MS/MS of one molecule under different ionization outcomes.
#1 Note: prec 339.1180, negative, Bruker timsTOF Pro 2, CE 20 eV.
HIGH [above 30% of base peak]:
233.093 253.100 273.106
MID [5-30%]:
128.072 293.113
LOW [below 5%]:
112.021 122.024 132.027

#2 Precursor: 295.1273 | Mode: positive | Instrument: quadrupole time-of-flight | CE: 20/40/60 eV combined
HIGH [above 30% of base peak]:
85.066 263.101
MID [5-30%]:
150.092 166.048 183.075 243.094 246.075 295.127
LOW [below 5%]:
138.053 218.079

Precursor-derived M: 294.1198 from 339.1180 as [M+HCOO]-, 294.1200 from 295.1273 as [M+H]+.
Formula: C12H17F3N2O3
Fragments: from the [M+HCOO]- precursor, 293.113 C12H16F3N2O3-; 273.106 C12H15F2N2O3-; 233.093 C12H13N2O3-; 128.072 C6H10NO2-; 122.024 C6H4NO2-
Smiles: COC1(C(=O)N2CC(C(N)=O)C(C(F)(F)F)C2)CCC1
